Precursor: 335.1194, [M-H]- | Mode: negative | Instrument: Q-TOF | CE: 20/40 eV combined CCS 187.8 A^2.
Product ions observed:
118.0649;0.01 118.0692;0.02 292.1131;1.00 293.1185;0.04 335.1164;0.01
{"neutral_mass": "336.1256", "formula": "C15H20N4O3S", "precursor_ion": "C15H19N4O3S-", "smiles": "NC(=O)NC(=O)CNc1ccc(CC(=O)N2CCSCC2)cc1"}
